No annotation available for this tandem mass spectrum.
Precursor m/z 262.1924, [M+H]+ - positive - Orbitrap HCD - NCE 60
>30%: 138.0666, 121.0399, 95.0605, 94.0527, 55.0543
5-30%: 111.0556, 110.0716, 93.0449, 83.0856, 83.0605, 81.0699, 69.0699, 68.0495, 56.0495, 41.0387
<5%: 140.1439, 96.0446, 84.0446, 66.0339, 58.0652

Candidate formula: C15H23N3O
Structure, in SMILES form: CCC(NC(=O)Cc1cncnc1)C1CCCCC1
